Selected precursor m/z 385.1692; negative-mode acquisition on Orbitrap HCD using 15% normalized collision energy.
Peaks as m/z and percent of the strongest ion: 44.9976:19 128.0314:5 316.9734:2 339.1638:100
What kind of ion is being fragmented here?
[M+HCOO]-
Composition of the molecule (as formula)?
C16H22F2N4O2
Structure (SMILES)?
CN(C)C(=O)N1CCC(CNC(=O)Nc2c(F)cccc2F)CC1
